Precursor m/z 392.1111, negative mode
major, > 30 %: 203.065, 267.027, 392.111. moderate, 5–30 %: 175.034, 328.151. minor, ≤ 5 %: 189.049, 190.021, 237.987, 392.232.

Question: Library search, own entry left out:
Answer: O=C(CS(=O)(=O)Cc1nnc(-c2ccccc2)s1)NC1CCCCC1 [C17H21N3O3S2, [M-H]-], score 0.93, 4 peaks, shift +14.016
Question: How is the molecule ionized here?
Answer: [M-H]-
Question: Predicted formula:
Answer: C18H23N3O3S2
Question: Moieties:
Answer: amide; sulfone; benzene ring
Question: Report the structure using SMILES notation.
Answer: CC(C(=O)NC1CCCCC1)S(=O)(=O)Cc1nnc(-c2ccccc2)s1
Question: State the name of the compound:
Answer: N-cyclohexyl-2-[(5-phenyl-1,3,4-thiadiazol-2-yl)methanesulfonyl]propanamide
Question: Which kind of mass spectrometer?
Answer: Bruker timsTOF Pro 2
Question: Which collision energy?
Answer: 20 eV
Question: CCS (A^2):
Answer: 194.0
